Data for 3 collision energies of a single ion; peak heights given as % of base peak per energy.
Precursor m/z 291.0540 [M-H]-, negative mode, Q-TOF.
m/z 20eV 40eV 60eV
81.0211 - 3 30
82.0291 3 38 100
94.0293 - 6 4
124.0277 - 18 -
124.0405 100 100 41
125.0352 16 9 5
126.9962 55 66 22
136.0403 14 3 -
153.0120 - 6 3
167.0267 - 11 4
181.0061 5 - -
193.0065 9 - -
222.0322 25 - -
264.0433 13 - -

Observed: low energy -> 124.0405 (C6H6NO2-) base peak; high energy -> 82.0291 (C4H4NO-) base peak.
FRAGMENTS	264.0433 C13H11ClNO3-, 167.0267 C9H8ClO-, 136.0403 C7H6NO2-, 126.9962 C6H4ClO-, 125.0352 C5H5N2O2-, 124.0405 C6H6NO2-, 124.0277 C5H4N2O2-, 82.0291 C4H4NO-
FORMULA	C14H13ClN2O3
SMILES	c1(NC(=O)C2COc3ccc(Cl)cc3C2)cnoc1C
